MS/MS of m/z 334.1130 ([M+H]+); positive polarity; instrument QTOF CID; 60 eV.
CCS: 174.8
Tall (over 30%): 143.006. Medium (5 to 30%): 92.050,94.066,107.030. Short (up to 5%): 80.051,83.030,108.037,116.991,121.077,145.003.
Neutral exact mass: 333.1044
Interpreted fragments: 143.006 C7H5ClF+; 108.037 C7H5F+; 107.030 C7H4F+
What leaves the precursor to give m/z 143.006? C10H13N3O
Empirical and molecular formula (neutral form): C17H17ClFN3O
What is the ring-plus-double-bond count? 10
Structure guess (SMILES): CN1C(=O)CC(NCc2ccc(F)cc2Cl)C1c1cccnc1
